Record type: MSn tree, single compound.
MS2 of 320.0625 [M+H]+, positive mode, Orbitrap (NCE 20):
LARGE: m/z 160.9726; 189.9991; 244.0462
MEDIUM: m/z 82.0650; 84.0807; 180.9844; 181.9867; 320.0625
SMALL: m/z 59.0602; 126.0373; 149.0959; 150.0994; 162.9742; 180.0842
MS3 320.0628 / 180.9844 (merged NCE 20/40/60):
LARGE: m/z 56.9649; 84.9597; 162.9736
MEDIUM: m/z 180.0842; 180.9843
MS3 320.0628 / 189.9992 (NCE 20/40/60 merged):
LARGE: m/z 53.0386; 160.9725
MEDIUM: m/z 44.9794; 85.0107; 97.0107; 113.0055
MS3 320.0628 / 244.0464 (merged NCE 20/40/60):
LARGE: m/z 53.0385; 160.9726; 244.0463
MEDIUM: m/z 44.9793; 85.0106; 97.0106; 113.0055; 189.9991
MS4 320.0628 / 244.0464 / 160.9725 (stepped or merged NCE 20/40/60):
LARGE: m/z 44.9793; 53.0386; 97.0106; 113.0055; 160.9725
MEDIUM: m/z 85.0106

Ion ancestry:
C12H18NO5S2+, minus C6H10O3 gives C6H8NO2S2+
C12H18NO5S2+, minus C2H4O3 gives C10H14NO2S2+, minus C5H9N gives C5H5O2S2+
1. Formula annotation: C12H17NO5S2
2. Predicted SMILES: Cc1ccsc1S(=O)(=O)N1CCC(OCC(=O)O)CC1
